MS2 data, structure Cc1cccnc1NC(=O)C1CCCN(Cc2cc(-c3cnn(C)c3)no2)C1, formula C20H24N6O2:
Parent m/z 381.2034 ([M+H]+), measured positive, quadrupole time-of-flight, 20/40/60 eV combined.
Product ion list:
mz,intensity,formula
96.082,17,C6H10N+
109.077,43,C6H9N2+
121.077,15,C7H9N2+
124.077,44,C7H10NO+
134.072,32,C7H8N3+
245.140,23,C13H17N4O+
273.135,31,C14H17N4O2+
381.204,100,C20H25N6O2+
